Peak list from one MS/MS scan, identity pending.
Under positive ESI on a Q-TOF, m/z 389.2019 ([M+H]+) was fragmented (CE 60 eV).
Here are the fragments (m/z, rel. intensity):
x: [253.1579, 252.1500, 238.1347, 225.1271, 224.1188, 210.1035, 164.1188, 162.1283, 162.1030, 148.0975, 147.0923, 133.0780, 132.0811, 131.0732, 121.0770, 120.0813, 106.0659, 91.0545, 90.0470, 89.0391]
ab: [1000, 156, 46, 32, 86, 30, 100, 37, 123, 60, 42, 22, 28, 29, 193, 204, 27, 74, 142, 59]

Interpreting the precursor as [M+H]+ gives M = 389.2019 - 1.0073, i.e. 388.1946 Da.
Considering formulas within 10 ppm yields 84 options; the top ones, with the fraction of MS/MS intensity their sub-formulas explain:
C15H23F3N8O -0.2 ppm, 100%
C25H25FN2O -1.2 ppm, 100%
C20H28N4O2S +3.4 ppm, 100%
C22H26F2N2O2 -4.1 ppm, 100%
Candidates C20H28N4O2S and C15H23F3N8O explain the spectrum equally; C20H28N4O2S is correct (+3.4 ppm, RDBE 9).
Product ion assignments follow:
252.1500 C16H18N3+, loss of C4H11NO2S
224.1188 C14H14N3+, loss of C6H15NO2S
164.1188 C9H14N3+, loss of C11H15NO2S
162.1030 C9H12N3+, loss of C11H17NO2S
121.0770 C7H9N2+, loss of C13H20N2O2S
91.0545 C7H7+, loss of C13H22N4O2S; benzyl/tropylium
90.0470 C7H6+, loss of C13H23N4O2S
We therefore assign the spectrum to Cc1nc2c(c(NCc3ccc(S(=O)(=O)N(C)C(C)C)cc3)n1)CCCC2, a compound of formula C20H28N4O2S.
